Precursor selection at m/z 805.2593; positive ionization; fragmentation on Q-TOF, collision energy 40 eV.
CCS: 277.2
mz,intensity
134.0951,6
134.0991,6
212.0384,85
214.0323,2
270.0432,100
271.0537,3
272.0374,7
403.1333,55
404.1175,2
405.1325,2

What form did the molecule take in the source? [2M+H]+
Elemental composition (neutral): C20H22N2O5S
Main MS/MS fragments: 272.0374 C14H10NO3S+, 270.0432 C11H12NO5S+, 212.0384 C9H10NO3S+, 134.0951 C9H12N+
Structural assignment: CCNS(=O)(=O)c1ccc(C(=O)OCC(=O)N2CCCc3ccccc32)cc1
